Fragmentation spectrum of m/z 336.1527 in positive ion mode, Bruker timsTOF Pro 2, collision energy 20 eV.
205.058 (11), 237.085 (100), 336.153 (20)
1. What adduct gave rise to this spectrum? [M+H]+
2. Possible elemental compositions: C8H21F3N7O2P (+2.3 ppm), C17H19F2N3O2 (+2.7 ppm), C12H25F3NO4P (-5.7 ppm); 45 CHNOPSFCl formulas within 10 ppm
3. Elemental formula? C17H19F2N3O2
4. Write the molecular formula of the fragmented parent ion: C17H20F2N3O2+
5. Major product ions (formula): 237.085 C12H11F2N2O+; 205.058 C11H7F2N2+
6. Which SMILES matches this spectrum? O=C(C1CC(OC)CN1c1c(F)cc(C#N)cc1F)N1CCCC1
